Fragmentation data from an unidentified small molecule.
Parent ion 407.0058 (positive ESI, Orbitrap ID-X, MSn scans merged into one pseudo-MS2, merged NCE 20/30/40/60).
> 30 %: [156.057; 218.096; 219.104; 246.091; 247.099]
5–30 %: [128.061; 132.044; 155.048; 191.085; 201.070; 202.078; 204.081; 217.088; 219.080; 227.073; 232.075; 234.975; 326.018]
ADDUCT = [M+H]+
NEUTRAL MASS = 405.9987
PRECURSOR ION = C17H16BrN2O3S+
FORMULA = C17H15BrN2O3S
RDBE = 11
SMILES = C1(C(=O)Nc2cccc(S(N)(=O)=O)c2)C2Cc3c(Br)cccc3C21
